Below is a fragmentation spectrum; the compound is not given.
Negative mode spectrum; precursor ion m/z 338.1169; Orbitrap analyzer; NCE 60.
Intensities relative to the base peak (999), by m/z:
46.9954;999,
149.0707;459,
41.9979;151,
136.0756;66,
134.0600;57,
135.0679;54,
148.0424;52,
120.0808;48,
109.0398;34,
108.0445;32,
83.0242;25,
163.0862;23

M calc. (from [M-H]-): 338.1169 + 1.0073 = 339.1242 Da
Formula: C15H21N3O4S, -3.2 ppm, RDBE 7 (one of 29 candidates at 5 ppm).
Identify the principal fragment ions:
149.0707 C8H9N2O-, loss of C7H11NO3S
135.0679 C8H9NO-, loss of C7H11N2O3S
134.0600 C8H8NO-, loss of C7H12N2O3S
46.9954 CH3S-, loss of C14H17N3O4
41.9979 CNO-, loss of C14H20N2O3S; cyanate
Hence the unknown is CSCCC(NC(=O)Cn1nc2c(cc1=O)CCCC2)C(=O)O, corresponding to C15H21N3O4S.
